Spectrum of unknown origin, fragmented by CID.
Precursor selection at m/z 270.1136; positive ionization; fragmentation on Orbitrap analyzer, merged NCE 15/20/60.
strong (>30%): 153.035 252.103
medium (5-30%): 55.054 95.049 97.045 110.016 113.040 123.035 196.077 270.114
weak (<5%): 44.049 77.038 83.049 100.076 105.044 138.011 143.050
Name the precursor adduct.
[M+H]+
Which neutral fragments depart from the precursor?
H2O (water) to 252.103; C3H6O2 (C3H6O2 (methyl acetate or propionic acid)) to 196.077
Q: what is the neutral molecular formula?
C13H16FNO4
Functional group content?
carboxylic acid; amide; methoxy; benzene ring; aryl fluoride
What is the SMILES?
COc1ccc(C(=O)NC(C)C(C)C(=O)O)c(F)c1
